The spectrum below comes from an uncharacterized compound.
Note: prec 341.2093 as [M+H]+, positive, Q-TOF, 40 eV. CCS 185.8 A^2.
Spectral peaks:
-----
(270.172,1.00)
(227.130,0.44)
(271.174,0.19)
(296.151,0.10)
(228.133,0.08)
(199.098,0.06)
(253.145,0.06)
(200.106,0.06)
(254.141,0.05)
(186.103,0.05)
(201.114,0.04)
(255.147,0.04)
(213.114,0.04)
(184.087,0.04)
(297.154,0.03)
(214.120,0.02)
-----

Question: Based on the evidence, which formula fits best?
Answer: C18H24N6O
Question: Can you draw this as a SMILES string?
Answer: CCNC(=O)N1CCN(c2nc(-c3ccncc3)nc(C)c2C)CC1
